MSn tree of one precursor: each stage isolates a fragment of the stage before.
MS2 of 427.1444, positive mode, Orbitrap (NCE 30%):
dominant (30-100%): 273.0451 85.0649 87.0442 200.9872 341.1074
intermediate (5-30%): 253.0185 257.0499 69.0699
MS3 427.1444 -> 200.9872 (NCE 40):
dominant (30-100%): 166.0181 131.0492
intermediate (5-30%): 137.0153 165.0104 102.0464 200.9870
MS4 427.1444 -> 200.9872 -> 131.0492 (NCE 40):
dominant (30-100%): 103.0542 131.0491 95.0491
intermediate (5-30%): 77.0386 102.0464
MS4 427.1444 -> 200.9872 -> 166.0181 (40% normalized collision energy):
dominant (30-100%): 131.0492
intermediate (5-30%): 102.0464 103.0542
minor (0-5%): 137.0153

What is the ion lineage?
C22H29Cl2O4+ -(C13H22O3)-> C9H7Cl2O+ -(Cl)-> C9H7ClO+
adduct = [M+H]+
formula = C22H28Cl2O4
smiles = CCCCC1(C2CCCC2)Cc2cc(OCCCC(=O)O)c(Cl)c(Cl)c2C1=O
name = DCPIB
